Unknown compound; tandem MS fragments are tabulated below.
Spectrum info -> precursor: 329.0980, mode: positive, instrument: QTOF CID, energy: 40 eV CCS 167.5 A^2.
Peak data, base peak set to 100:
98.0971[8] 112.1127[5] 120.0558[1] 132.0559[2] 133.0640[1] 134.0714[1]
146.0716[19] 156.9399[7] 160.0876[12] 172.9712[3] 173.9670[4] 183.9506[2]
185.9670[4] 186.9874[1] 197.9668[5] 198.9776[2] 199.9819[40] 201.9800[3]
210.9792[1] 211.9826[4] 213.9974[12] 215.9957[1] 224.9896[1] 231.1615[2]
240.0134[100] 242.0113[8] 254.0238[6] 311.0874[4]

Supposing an [M+H]+ ion, M works out to 329.0980 - 1.0073 = 328.0907 Da.
The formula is C13H21BrN4O (+2.6 ppm, RDBE 5).
Fragments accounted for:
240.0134 C9H11BrN3+, loss of C4H11NO
213.9974 C7H9BrN3+, loss of C6H13NO
199.9819 C6H7BrN3+, loss of C7H15NO
160.0876 C9H10N3+, loss of C4H12BrNO
146.0716 C8H8N3+, loss of C5H14BrNO
Explained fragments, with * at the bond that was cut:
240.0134 *CCN(CC(*)C)c1ncncc1Br
Conclusion: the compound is CC1CN(c2ncncc2Br)CCN1CC(C)(C)O, formula C13H21BrN4O.
